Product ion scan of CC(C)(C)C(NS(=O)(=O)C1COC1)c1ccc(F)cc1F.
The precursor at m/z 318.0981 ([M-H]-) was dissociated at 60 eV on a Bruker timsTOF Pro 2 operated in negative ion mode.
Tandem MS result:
> 30 %:
93.015,120.996
5–30 %:
63.964,73.009,113.020
≤ 5 %:
90.986
CCS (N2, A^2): 166.9
